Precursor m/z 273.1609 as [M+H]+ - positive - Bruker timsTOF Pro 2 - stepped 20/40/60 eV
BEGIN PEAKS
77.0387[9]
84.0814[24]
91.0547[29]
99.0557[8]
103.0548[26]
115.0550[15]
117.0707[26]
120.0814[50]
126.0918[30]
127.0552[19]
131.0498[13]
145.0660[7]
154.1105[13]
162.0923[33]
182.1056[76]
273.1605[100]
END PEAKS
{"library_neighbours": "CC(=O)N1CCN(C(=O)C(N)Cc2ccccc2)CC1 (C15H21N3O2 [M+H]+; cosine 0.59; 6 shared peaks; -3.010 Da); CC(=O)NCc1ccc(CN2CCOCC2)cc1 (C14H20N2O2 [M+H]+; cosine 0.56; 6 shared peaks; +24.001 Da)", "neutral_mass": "272.1525", "formula": "C16H20N2O2", "fragments": "182.1056 C9H14N2O2+, 162.0923 C10H12NO+, 126.0918 C7H12NO+, 120.0814 C8H10N+, 91.0547 C7H7+", "smiles": "O=C1CCN(CC2CC2)C(=O)C(Cc2ccccc2)N1"}
